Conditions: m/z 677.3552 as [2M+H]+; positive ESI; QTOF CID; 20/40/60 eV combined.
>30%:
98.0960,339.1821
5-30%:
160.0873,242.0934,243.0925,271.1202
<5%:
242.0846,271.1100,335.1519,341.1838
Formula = C19H22N4O2
Name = 1-cyclopentyl-5-oxo-N-[3-(1H-pyrazol-5-yl)phenyl]pyrrolidine-3-carboxamide
Smiles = O=C(Nc1cccc(-c2ccn[nH]2)c1)C1CC(=O)N(C2CCCC2)C1
